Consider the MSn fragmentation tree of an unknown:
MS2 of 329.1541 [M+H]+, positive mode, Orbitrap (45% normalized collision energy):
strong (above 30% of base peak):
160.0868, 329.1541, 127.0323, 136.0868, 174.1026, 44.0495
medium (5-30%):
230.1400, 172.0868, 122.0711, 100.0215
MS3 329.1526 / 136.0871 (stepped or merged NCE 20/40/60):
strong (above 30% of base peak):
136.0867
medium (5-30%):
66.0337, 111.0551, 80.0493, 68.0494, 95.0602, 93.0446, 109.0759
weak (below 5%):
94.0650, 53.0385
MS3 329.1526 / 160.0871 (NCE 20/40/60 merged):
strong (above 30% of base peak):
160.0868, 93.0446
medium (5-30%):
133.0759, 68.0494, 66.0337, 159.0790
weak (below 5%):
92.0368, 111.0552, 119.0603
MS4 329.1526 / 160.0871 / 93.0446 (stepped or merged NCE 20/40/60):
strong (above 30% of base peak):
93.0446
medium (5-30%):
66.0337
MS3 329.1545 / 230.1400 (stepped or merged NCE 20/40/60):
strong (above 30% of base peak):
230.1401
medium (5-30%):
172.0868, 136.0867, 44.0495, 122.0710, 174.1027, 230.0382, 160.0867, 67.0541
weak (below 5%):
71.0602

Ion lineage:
C16H21N6S+, minus C9H11N3S gives C7H10N3+
C16H21N6S+, minus C7H11N3S gives C9H10N3+, minus C4H5N gives C5H5N2+
{"formula": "C16H20N6S", "smiles": "Cc1ccnc(N2CC3CN(c4nc(C5CC5)ns4)CC3C2)n1"}
